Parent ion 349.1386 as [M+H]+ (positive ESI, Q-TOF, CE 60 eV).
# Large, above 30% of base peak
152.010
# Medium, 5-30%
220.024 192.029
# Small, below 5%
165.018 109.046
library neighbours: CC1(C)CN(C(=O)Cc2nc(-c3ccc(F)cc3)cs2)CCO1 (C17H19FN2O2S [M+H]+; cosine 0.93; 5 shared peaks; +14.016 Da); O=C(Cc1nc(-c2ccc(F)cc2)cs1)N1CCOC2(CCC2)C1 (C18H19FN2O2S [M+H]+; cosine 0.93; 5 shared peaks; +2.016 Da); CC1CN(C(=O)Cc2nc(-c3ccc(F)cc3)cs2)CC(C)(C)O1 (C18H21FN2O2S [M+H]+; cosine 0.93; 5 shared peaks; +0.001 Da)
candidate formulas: C26H17F (-0.3 ppm), C18H21FN2O2S (+1.6 ppm), C19H22FO3P (+6.5 ppm); 87 CHNOPSFCl formulas within 10 ppm
formula: C18H21FN2O2S
fragments: 220.024 C11H7FNOS+; 192.029 C10H7FNS+; 109.046 C7H6F+
smiles: CCC1(C)CN(C(=O)Cc2nc(-c3ccc(F)cc3)cs2)CCO1
